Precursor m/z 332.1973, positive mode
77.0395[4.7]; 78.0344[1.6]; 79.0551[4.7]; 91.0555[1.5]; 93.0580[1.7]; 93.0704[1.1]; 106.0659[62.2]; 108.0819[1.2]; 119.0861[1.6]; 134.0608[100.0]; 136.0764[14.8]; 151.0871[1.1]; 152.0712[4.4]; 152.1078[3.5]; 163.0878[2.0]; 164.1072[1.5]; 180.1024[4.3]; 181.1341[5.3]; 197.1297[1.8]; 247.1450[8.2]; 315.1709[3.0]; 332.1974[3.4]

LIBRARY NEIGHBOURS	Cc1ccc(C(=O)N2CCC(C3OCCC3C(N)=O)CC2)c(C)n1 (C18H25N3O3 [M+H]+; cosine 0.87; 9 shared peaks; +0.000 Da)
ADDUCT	[M+H]+
FORMULA	C18H25N3O3
FRAGMENTS	247.1450 C14H19N2O2+, 181.1341 C10H17N2O+, 152.0712 C8H10NO2+, 136.0764 C8H10NO+, 134.0608 C8H8NO+, 106.0659 C7H8N+, 79.0551 C6H7+, 77.0395 C6H5+
SMILES	CCc1cncc(C(=O)N2CCC(C3OCCC3C(N)=O)CC2)c1
INSTRUMENT	Bruker timsTOF Pro 2
COLLISION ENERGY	40 eV
CCS	182.0
